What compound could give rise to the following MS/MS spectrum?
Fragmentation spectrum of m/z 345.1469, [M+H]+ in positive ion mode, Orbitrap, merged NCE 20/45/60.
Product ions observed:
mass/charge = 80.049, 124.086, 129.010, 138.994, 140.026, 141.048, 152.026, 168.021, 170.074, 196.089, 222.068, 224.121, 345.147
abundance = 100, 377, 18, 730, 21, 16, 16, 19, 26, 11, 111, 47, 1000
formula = C18H21ClN4O
smiles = Cc1cc(N(C)C2CCN(C(=O)c3cccc(Cl)c3)CC2)ncn1
